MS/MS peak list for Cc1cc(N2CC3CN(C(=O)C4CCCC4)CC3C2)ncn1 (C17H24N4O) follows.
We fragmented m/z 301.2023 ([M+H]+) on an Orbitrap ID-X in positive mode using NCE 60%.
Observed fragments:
69.0695 999 C5H9+
205.1447 678 C11H17N4+
95.0600 181 C5H7N2+
44.0493 94 C2H6N+
229.1338 62
41.0384 62 C3H5+
162.1023 55 C9H12N3+
122.0708 28 C6H8N3+
111.0913 27 C6H11N2+
96.0804 26 C6H10N+
185.1067 25
